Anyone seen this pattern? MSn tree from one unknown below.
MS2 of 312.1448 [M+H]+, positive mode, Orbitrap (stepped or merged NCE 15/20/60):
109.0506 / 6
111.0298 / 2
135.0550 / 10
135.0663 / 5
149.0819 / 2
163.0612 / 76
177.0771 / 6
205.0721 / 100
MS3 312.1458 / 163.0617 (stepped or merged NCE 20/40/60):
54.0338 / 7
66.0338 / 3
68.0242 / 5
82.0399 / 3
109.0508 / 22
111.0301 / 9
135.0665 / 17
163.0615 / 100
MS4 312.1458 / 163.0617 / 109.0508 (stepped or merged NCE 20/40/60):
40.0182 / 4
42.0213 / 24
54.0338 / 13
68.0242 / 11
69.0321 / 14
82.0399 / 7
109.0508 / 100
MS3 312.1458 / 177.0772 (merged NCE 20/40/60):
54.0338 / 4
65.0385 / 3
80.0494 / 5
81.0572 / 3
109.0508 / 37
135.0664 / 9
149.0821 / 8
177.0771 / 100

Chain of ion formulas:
C16H18N5O2+, minus C9H11NO gives C7H7N4O+, minus C3H2O gives C4H5N4+
C16H18N5O2+, minus C8H9NO gives C8H9N4O+
1. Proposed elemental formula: C16H17N5O2
2. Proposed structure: Cc1ccc(NC(=O)CCc2c(C)nc3nc[nH]n3c2=O)cc1
